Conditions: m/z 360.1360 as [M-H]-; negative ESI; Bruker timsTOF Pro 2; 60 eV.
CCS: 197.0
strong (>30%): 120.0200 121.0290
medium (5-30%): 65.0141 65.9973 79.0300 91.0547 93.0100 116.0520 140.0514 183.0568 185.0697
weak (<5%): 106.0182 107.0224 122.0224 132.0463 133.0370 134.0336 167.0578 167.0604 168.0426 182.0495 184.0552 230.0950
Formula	C21H19N3O3
Groups	carboxylic acid, amide, benzene ring
Name	5-[benzyl(2-phenylethyl)carbamoyl]pyrazine-2-carboxylic acid
Smiles	O=C(O)c1cnc(C(=O)N(CCc2ccccc2)Cc2ccccc2)cn1
